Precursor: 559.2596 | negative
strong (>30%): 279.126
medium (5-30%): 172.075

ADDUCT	[2M-H]-
FORMULA	C16H16N4O
FRAGMENTS	279.126 C16H15N4O-
SMILES	Cc1nc(-c2cccc(NCc3cccc(O)c3)c2)n[nH]1
NAME	3-({[3-(5-methyl-1H-1,2,4-triazol-3-yl)phenyl]amino}methyl)phenol
INSTRUMENT	Bruker timsTOF Pro 2
COLLISION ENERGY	40 eV
CCS	227.2
